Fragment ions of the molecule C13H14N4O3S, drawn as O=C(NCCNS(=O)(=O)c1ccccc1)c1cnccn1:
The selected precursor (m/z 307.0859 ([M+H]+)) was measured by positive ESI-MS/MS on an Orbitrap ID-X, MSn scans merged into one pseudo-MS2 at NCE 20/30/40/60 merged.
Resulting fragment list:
Abundant (30-100%): 45.0334,97.0395,106.0398 [C5H4N3+],150.0661 [C7H8N3O+],289.0756 [C13H13N4O2S+]
Less abundant (5-30%): 52.0181 [C3H2N+],77.0385 [C6H5+],79.0290 [C4H3N2+],95.0490,125.0345,141.0004 [C6H5O2S+],307.0863 [C13H15N4O3S+]
